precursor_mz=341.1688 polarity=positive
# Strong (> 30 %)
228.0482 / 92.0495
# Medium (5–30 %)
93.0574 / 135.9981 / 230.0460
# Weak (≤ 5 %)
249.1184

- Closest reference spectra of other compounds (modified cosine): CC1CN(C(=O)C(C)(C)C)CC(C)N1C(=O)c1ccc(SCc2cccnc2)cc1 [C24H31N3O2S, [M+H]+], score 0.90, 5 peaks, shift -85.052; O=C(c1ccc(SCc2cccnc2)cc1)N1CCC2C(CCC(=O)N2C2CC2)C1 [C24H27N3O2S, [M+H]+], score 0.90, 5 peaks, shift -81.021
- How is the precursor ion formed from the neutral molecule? [M+H]+
- Deduce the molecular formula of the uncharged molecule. C20H24N2OS
- Rings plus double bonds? 10
- Report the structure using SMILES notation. CC1CCCN(C(=O)c2ccc(SCc3cccnc3)cc2)CC1
- MS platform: Bruker timsTOF Pro 2
- CE: 40 eV
- CCS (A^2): 179.1
